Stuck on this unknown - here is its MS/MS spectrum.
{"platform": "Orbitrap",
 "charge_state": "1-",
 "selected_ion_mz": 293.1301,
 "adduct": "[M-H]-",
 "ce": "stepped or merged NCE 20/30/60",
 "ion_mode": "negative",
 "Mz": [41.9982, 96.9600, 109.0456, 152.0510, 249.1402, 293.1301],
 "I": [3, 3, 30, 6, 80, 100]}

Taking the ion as [M-H]-, the neutral mass is 293.1301 + 1.0073 = 294.1374 Da.
Exam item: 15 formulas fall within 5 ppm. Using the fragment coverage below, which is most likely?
C9H20FN6O2P +1.5 ppm, 98%
C18H18N2O2 +1.9 ppm, 68%
C15H19FN2O3 -2.0 ppm, 98%
C16H23O3P -3.8 ppm, 66%
C17H23ClO2 -4.4 ppm, 66%
Tie-break: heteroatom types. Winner C15H19FN2O3 (-2.0 ppm, RDBE 7); runner-up C9H20FN6O2P needs more element kinds.
Here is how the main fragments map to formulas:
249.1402 C14H18FN2O-, loss of carbon dioxide (CO2)
109.0456 C7H6F-, loss of C8H12N2O3
Here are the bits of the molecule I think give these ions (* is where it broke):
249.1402 *CN1CCCN(C(=O)c2ccc(F)c(C)c2)CC1
109.0456 *c1ccc(F)c(C)c1
Conclusion: 2-[4-(4-fluoro-3-methylbenzoyl)-1,4-diazepan-1-yl]acetic acid, C15H19FN2O3, Fc1ccc(C(=O)N2CCCN(CC(=O)O)CC2)cc1C.
